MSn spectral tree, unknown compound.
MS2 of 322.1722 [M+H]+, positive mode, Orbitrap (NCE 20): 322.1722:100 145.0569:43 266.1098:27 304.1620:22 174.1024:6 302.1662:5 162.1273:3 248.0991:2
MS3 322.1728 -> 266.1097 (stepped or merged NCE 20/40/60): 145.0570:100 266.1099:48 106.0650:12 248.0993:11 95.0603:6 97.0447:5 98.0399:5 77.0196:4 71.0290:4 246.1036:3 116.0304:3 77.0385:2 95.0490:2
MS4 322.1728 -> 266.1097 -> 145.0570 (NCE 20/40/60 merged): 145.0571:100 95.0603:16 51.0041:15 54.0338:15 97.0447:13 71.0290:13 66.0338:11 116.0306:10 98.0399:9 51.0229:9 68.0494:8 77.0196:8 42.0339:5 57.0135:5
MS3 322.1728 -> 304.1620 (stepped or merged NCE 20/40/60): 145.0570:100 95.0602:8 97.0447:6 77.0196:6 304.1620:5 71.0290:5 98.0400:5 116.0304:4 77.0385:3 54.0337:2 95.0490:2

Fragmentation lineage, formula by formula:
C17H22F2N3O+ -(C4H8)-> C13H14F2N3O+ -(C7H7NO)-> C6H7F2N2+
C17H22F2N3O+ -(H2O)-> C17H20F2N3+
- Which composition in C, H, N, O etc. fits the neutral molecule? C17H21F2N3O
- Assigned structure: CCC(C)c1ccc(NC(=O)Cn2nc(C(F)F)cc2C)cc1
